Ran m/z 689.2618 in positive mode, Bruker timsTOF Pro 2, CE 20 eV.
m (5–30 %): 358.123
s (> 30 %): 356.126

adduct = [2M+Na]+
formula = C16H20ClN5O
